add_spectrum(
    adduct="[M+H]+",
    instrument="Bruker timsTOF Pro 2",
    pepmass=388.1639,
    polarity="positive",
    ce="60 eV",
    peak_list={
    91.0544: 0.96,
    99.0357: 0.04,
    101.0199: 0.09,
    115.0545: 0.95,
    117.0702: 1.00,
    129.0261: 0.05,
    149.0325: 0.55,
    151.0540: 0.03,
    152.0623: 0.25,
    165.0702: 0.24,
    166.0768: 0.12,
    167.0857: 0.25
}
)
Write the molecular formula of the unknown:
C21H20F3N3O
Is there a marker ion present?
91.0544 = benzyl/tropylium
Which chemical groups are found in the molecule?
amide, benzene ring, pyrazole, trifluoromethyl
Best-matching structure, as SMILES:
O=C(Cn1ccc(C(F)(F)F)n1)NCCC(c1ccccc1)c1ccccc1
